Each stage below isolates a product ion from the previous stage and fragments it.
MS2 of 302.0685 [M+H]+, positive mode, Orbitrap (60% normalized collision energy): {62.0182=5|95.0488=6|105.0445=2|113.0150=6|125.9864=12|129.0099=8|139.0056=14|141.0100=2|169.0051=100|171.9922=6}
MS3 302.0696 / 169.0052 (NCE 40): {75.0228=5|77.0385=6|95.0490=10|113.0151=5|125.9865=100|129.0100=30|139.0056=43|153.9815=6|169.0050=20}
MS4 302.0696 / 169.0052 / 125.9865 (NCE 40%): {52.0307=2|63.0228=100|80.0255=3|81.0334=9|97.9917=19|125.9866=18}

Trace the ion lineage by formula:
C15H13ClN3O2+, minus C7H7N3 gives C8H6ClO2+, minus C2H3O gives C6H3ClO+
Formula: C15H12ClN3O2
Smiles: COc1ccc(Cl)cc1C(=O)Nc1nc2ccccc2[nH]1
Name: N-(1H-benzimidazol-2-yl)-5-chloro-2-methoxybenzamide
